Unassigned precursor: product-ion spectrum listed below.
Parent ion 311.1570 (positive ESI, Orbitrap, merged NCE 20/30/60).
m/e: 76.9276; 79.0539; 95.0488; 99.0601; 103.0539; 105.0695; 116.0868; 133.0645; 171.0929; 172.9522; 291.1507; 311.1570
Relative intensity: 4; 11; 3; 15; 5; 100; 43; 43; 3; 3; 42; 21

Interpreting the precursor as [M+H]+ gives M = 311.1570 - 1.0073, i.e. 310.1497 Da.
Within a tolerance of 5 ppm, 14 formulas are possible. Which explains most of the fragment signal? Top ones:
C17H24FO2P -0.2 ppm, 82%
C9H20F2N8S -0.8 ppm, 78%
C18H24ClFO -0.8 ppm, 82%
C16H20F2N2O2 +1.4 ppm, 98%
The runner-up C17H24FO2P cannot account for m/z 116.0868, which C16H20F2N2O2 explains as C6H11FN+.
C16H20F2N2O2 is favoured by the fragmentation data (+1.4 ppm; RDBE 7).
Assign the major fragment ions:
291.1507 C16H20FN2O2+, loss of hydrogen fluoride (FH)
133.0645 C9H9O+, loss of C7H12F2N2O
116.0868 C6H11FN+, loss of C10H10FNO2
105.0695 C8H9+, loss of C8H12F2N2O2
103.0539 C8H7+, loss of C8H14F2N2O2
99.0601 C6H8F+, loss of C10H13FN2O2
79.0539 C6H7+, loss of C10H14F2N2O2
Our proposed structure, N(Cc1ccc2c(c1)COC2)C(=O)NC1CCC(F)(F)CC1, matches the formula C16H20F2N2O2.
